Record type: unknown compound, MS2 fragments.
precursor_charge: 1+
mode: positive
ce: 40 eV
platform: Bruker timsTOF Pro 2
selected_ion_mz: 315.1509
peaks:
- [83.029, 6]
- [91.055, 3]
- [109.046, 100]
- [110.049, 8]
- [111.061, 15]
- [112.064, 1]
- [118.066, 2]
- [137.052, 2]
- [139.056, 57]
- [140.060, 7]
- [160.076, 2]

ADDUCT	[M+H]+
NEUTRAL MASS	314.1431
PRECURSOR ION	C18H20FN2O2+
FRAGMENTS	139.056 C8H8FO+; 111.061 C7H8F+; 109.046 C7H6F+; 83.029 C5H4F+
DIAGNOSTIC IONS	109.046 = fluorobenzyl
FORMULA	C18H19FN2O2
RDBE	10
GROUPS	lactam; methoxy; secondary amine; benzene ring; aryl fluoride
SMILES	COc1ccc(F)cc1CNCC1CC(=O)Nc2ccccc21
